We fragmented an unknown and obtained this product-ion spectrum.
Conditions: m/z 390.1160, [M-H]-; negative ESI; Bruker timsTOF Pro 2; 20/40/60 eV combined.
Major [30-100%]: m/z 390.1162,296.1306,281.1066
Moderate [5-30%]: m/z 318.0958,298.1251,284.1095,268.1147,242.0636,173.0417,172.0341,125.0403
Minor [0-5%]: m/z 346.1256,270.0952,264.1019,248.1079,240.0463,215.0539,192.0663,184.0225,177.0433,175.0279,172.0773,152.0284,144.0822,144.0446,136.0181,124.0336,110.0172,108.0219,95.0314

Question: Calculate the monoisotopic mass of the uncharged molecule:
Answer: 391.1231
Question: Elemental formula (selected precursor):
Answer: C20H18F2NO5-
Question: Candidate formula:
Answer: C20H19F2NO5
Question: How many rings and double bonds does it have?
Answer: 11
Question: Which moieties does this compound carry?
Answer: carboxylic acid; amide; methoxy; benzene ring; pyrrolidine
Question: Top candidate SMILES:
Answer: COc1ccc(C(=O)N2C(C(=O)O)CCC2c2ccccc2)cc1OC(F)F
